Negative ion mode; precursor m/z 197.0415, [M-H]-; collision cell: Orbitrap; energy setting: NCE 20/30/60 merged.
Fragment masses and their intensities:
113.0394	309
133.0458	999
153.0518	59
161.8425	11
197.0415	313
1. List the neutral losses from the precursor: CO2 (carbon dioxide) to 153.0518
2. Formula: C10H8F2O2
3. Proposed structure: O=C(O)C1CC1c1cccc(F)c1F
